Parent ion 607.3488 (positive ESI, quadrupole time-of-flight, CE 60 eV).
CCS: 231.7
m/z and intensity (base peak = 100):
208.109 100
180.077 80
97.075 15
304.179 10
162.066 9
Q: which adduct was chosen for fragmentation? [2M+H]+
Which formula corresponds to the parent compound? C15H21N5O2
Identify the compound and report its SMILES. CCOC(=O)c1cnc(NCCn2ccnc2CC)nc1C
So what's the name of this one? ethyl 2-{[2-(2-ethyl-1H-imidazol-1-yl)ethyl]amino}-4-methylpyrimidine-5-carboxylate
